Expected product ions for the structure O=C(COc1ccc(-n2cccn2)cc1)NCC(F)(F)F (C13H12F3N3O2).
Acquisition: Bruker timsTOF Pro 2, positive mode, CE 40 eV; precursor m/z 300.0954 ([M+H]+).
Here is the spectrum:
strong (>30%): 131.0608 [C8H7N2+] 132.0681 [C8H8N2+] 159.0559 160.0637 [C9H8N2O+]
medium (5-30%): 104.0498 [C7H6N+] 105.0570 [C7H7N+] 116.0499 [C8H6N+] 118.0655 [C8H8N+] 132.0450 133.0525 [C8H7NO+] 134.0549 143.0609 [C9H7N2+] 145.0767 173.0716 300.0952 [C13H13F3N3O2+]
weak (<5%): 79.0227 [C2H3F2N+]
CCS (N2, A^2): 165.2
